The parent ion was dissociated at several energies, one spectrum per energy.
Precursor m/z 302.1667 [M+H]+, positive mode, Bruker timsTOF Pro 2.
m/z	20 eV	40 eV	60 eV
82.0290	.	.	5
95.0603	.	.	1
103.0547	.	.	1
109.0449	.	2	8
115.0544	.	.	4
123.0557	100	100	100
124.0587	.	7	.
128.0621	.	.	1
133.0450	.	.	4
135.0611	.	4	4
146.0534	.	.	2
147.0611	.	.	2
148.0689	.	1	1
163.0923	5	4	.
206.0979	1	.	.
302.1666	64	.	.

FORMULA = C17H20FN3O
SMILES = Cc1nn(C)cc1C(=O)N1C(C)Cc2cc(F)ccc2C1C
